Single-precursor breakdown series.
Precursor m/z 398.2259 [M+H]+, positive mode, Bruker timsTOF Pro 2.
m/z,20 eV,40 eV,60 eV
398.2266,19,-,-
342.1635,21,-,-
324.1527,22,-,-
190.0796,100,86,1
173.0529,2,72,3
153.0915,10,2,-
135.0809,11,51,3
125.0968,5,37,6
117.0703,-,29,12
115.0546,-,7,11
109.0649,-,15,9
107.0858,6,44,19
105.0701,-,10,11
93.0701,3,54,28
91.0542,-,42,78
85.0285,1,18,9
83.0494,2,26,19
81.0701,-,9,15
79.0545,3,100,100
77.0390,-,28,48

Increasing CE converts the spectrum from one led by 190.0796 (C7H10F2N3O+) to one led by 79.0545 (C6H7+).
1. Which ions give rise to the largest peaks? 342.1635 C16H22F2N3O3+; 324.1527 C16H20F2N3O2+; 190.0796 C7H10F2N3O+; 173.0529 C7H7F2N2O+; 153.0915 C9H13O2+; 135.0809 C9H11O+; 125.0968 C8H13O+; 117.0703 C9H9+
2. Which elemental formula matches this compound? C20H29F2N3O3
3. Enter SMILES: CC(C)(C)OC1CC(CC(=O)NC2(c3noc(C(F)F)n3)CCC2)C12CCC2
